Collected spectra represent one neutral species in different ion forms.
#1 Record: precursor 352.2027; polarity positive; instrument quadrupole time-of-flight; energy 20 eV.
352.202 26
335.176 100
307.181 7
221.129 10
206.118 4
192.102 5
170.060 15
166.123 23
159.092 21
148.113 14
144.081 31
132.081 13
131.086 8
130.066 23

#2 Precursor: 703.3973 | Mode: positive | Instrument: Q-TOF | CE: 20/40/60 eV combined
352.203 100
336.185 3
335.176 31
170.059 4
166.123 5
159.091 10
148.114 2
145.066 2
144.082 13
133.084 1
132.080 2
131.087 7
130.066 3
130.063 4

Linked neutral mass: 351.1954 from 352.2027 as [M+H]+; 351.1950 from 703.3973 as [2M+H]+
Which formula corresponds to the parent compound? C21H25N3O2
Which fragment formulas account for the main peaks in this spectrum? from the [2M+H]+ precursor, 352.203 C21H26N3O2+, 335.176 C21H23N2O2+, 166.123 C10H16NO+, 144.082 C10H10N+, 131.087 C10H11+
Canonical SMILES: NC(Cc1c[nH]c2ccccc12)C(=O)NCC(CCO)c1ccccc1
